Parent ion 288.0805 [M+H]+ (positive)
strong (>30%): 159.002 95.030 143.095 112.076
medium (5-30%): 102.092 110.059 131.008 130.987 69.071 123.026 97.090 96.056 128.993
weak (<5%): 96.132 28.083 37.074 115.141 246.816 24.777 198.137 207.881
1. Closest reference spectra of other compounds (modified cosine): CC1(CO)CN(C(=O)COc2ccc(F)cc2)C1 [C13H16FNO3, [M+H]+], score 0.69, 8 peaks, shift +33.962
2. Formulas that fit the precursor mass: C12H7F2N7 (+0.4 ppm), C9H16F3N3S2 (-1.9 ppm), C13H15ClFNO3 (+2.7 ppm); 42 CHNOPSFCl formulas within 10 ppm
3. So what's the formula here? C13H15ClFNO3
4. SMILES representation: CC1(CO)CN(C(=O)COc2ccc(F)c(Cl)c2)C1
5. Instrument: Bruker timsTOF Pro 2
6. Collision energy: 40 eV
7. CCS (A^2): 167.0
